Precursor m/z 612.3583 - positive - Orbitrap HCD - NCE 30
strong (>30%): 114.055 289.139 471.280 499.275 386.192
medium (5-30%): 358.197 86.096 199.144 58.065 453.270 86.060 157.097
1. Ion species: [M+H]+
2. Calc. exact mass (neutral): 611.3530
3. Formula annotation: C29H49N5O9
4. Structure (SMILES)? CCC(C)C1NC(=O)C2CCCN2C(=O)C(CC(O)CO)OC(=O)CCNC(=O)C(C)N(C)C(=O)C(C(C)C)N(C)C1=O
5. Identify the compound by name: Destruxin Ed1
6. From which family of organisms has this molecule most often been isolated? Clavicipitaceae
